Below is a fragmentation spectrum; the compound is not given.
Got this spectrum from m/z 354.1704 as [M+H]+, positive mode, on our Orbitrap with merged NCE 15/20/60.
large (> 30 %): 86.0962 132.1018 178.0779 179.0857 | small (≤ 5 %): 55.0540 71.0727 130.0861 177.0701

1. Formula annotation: C21H23NO4
2. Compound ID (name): Fmoc-N-Me-Val-OH
3. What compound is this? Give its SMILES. CC(C)C(C(=O)O)N(C)C(=O)OCC1c2ccccc2-c2ccccc21
